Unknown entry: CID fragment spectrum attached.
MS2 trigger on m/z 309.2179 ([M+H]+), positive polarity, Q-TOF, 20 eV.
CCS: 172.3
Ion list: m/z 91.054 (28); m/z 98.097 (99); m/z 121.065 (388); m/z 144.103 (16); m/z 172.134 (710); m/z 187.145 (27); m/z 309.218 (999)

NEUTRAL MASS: 308.2100
PRECURSOR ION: C17H29N2O3+
FRAGMENTS: 172.134 C9H18NO2+, 121.065 C8H9O+, 98.097 C6H12N+
DIAGNOSTIC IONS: 91.054 = benzyl/tropylium
FORMULA: C17H28N2O3
RDBE: 5
GROUPS: alcohol, methoxy, secondary amine, tertiary amine, benzene ring, piperidine
SMILES: C1CN(CC(O)COC)CCC1NCc1ccccc1OC
NAME: 1-methoxy-3-(4-{[(2-methoxyphenyl)methyl]amino}piperidin-1-yl)propan-2-ol
